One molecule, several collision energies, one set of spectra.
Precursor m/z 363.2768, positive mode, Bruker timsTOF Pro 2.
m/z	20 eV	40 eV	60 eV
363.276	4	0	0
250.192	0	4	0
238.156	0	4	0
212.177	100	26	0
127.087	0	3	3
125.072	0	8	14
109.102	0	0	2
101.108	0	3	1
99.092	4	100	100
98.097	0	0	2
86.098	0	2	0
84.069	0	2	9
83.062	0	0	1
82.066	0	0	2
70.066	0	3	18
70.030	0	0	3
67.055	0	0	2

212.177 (C11H22N3O+) dominates at low energy and 99.092 (C5H11N2+) at high energy.
Adduct	[M+H]+
Fragments	212.177 C11H22N3O+; 125.072 C6H9N2O+; 99.092 C5H11N2+; 70.066 C4H8N+
Formula	C20H34N4O2
Smiles	O=C(CN1CCN(C(=O)NCCC2=CCCCC2)CC1)N1CCCCC1
